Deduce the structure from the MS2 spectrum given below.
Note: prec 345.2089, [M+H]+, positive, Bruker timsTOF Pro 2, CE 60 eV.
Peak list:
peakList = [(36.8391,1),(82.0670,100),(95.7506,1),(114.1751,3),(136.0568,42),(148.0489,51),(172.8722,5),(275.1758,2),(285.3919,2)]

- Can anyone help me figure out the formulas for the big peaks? 148.0489 C7H6N3O+; 136.0568 C8H7FN+; 82.0670 C5H8N+
- Annotation, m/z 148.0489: C7H6N3O+
- Neutral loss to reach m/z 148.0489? C12H20FN
- Molecular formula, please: C19H25FN4O
- Total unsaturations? 9
- Groups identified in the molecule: amide; aniline nitrogen; benzene ring; piperidine; pyrazole; aryl fluoride
- Structure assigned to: N-[1-(3-fluorophenyl)piperidin-3-yl]-2-(1,3,5-trimethyl-1H-pyrazol-4-yl)acetamide
- Which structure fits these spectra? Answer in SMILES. Cc1nn(C)c(C)c1CC(=O)NC1CCCN(c2cccc(F)c2)C1
